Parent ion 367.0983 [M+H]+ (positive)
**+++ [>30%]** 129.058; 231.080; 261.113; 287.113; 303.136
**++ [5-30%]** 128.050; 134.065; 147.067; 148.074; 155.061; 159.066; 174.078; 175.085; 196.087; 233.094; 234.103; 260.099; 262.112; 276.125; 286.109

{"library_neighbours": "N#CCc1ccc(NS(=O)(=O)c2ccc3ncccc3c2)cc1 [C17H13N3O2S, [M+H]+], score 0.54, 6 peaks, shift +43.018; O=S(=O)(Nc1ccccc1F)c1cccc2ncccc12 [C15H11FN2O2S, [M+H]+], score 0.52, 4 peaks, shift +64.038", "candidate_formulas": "C17H14N6O2S (+3.1 ppm), C12H12F2N10S (-6.8 ppm), C13H16F2N2O8 (+9.7 ppm); 150 CHNOPSFCl formulas within 10 ppm", "formula": "C17H14N6O2S", "precursor_ion": "C17H15N6O2S+", "fragments": "174.078 C8H8N5+; 159.066 C8H7N4+; 147.067 C7H7N4+; 129.058 C9H7N+; 128.050 C9H6N+", "smiles": "Cn1cc(-c2ccnc(NS(=O)(=O)c3cccc4cnccc34)n2)cn1", "name": "N-[4-(1-methyl-1H-pyrazol-4-yl)pyrimidin-2-yl]isoquinoline-5-sulfonamide", "instrument": "Bruker timsTOF Pro 2", "collision_energy": "40 eV", "ccs": "184.1"}
